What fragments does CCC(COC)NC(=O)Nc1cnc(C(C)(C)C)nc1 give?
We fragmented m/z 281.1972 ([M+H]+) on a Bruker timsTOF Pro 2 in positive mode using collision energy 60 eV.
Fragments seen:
medium (5-30%): 95.0245 [C4H3N2O+], 95.0605 [C5H7N2+], 96.0562 [C4H6N3+], 108.0561, 109.0640, 134.0358, 135.0434, 152.1190 [C8H14N3+], 178.0981 [C9H12N3O+] | large (30-100%): 122.0356 [C5H4N3O+], 122.0720, 136.0879 [C7H10N3+], 137.0952, 148.0514, 162.0671 [C8H8N3O+], 163.0746
